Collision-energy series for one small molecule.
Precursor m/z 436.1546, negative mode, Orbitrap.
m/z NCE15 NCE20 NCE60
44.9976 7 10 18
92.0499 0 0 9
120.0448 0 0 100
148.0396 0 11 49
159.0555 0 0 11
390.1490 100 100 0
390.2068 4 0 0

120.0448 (C7H6NO-) becomes the base peak at high energy, while 390.1490 (C19H24N3O4S-) holds that role at low energy.
By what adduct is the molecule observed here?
[M+HCOO]-
Which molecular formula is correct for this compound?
C19H25N3O4S
Structure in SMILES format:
O=C(Cn1c(=O)oc2ccccc21)NCC1(N2CCOCC2)CCSCC1
